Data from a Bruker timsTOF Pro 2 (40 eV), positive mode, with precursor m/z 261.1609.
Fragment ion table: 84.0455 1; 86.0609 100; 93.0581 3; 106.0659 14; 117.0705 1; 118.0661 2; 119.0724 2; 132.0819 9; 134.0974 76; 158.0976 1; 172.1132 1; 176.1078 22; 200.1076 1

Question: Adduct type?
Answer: [M+H]+
Question: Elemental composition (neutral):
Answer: C15H20N2O2
Question: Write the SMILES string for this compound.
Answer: CC1Cc2ccccc2N1C(=O)CC1COCCN1
Question: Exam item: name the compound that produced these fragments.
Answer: 1-(2-methyl-2,3-dihydro-1H-indol-1-yl)-2-(morpholin-3-yl)ethan-1-one
